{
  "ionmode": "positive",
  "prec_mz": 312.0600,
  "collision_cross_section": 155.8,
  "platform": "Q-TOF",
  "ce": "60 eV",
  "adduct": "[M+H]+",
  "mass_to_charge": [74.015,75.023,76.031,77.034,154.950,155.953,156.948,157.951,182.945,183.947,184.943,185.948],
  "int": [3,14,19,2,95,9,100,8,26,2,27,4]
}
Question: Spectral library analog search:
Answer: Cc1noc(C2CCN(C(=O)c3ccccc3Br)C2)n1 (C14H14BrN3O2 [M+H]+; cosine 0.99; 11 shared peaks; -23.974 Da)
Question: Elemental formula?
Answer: C14H18BrNO2
Question: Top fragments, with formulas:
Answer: 182.945 C7H4BrO+, 154.950 C6H4Br+, 76.031 C6H4+, 75.023 C6H3+
Question: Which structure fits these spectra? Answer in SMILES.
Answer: CC(O)C1CCCCN1C(=O)c1ccccc1Br
